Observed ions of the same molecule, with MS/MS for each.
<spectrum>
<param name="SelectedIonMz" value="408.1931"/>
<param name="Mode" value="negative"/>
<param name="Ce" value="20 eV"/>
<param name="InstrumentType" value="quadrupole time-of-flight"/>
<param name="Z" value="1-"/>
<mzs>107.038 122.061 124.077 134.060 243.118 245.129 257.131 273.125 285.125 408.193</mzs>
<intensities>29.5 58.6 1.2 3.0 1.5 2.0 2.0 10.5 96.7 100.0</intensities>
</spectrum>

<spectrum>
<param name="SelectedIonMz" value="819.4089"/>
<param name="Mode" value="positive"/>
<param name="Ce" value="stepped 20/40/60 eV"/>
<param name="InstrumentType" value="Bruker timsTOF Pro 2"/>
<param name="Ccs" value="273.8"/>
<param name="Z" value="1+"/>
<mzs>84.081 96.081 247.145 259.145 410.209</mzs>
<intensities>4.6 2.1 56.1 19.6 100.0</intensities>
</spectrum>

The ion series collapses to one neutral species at 409.2004 from 408.1931 as [M-H]-, 409.2008 from 819.4089 as [2M+H]+.
{"formula": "C23H27N3O4", "fragments": "from the [M-H]- precursor, 285.125 C16H17N2O3-, 273.125 C15H17N2O3-, 134.060 C8H8NO-, 122.061 C7H8NO-, 107.038 C6H5NO-", "smiles": "COc1ccccc1NC(=O)CN1CCCCC1C(=O)Nc1ccc2c(c1)CCO2"}
